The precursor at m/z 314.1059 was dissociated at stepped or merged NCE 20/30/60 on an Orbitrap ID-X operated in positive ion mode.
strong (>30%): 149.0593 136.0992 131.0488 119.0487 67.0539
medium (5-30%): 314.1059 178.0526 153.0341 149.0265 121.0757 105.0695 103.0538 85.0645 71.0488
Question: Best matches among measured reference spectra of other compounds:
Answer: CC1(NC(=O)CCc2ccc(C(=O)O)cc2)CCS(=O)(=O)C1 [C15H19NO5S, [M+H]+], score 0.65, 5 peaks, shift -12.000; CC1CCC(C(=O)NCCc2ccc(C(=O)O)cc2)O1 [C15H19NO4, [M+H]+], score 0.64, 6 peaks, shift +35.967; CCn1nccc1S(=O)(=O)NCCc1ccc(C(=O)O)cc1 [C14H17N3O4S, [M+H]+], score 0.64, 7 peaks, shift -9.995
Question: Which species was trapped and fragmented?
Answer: [M+H]+
Question: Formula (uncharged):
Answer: C14H19NO5S
Question: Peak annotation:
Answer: 149.0593 C9H9O2+, 131.0488 C9H7O+, 67.0539 C5H7+
Question: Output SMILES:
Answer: C1COC(CS(=O)(=O)NCCc2ccc(C(=O)O)cc2)C1
